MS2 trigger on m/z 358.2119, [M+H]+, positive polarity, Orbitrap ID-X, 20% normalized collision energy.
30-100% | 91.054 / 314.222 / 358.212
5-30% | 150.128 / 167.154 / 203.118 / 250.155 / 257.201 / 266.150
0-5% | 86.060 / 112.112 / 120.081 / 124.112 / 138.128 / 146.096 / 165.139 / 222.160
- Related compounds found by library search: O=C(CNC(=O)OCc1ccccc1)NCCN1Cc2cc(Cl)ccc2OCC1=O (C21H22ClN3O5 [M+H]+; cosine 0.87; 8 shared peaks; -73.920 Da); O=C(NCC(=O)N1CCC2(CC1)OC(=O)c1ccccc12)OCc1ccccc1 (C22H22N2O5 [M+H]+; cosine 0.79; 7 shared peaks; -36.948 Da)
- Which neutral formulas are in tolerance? C16H31F3NO2P (+0.5 ppm), C20H27N3O3 (-1.7 ppm), C11H29FN7O3P (-2.0 ppm), C13H27N9OS (-3.7 ppm), C14H33Cl2N5O (-4.5 ppm); 21 CHNOPSFCl formulas within 5 ppm
- From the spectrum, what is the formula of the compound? C20H27N3O3
- How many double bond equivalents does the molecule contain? 9
- Inferred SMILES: O=C(NCC(=O)N1CC(N2CC3CCCC3C2)C1)OCc1ccccc1
